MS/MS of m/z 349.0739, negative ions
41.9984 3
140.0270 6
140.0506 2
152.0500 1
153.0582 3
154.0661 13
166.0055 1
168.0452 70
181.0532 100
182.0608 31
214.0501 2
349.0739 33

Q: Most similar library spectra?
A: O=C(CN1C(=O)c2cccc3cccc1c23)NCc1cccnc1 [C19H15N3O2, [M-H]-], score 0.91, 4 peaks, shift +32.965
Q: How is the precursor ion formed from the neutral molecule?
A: [M-H]-
Q: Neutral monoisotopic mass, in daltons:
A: 350.0822
Q: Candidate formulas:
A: C9H17ClF2N4O6 (+2.0 ppm), C11H11FN10OS (-2.9 ppm), C20H15ClN2O2 (-2.9 ppm); 62 CHNOPSFCl formulas within 5 ppm
Q: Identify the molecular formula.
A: C20H15ClN2O2
Q: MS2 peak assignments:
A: 182.0608 C12H8NO-, 181.0532 C9H10ClN2-, 168.0452 C11H6NO-, 154.0661 C11H8N-, 153.0582 C11H7N-, 140.0270 C7H7ClN-, 41.9984 CNO-
Q: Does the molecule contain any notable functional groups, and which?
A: amide; lactam; benzene ring; aryl chloride
Q: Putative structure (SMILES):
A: Cc1cc(Cl)ccc1NC(=O)CN1C(=O)c2cccc3cccc1c23
Q: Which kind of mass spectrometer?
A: Orbitrap ID-X, MSn scans merged into one pseudo-MS2
Q: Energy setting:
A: NCE 20/40/45/60 merged
